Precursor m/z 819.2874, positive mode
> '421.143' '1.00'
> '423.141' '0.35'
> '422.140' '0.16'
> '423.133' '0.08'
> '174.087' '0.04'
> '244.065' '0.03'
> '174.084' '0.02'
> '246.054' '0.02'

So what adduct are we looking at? [2M+Na]+. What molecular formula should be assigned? C21H23ClN4O2. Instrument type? Bruker timsTOF Pro 2. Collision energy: 40 eV. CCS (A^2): 274.9.
